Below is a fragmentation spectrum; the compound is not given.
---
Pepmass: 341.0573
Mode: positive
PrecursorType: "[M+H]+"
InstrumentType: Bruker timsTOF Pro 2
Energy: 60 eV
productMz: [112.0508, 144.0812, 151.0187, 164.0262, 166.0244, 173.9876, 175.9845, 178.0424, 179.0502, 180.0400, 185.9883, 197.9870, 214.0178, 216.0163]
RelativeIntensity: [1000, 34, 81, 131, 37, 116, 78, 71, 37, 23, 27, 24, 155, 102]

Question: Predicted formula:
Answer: C14H14Cl2N4O2
Question: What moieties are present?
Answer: amide, benzene ring, aryl chloride
Question: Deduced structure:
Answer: Cn1cnn(CC(=O)N2CCCc3ccc(Cl)c(Cl)c32)c1=O
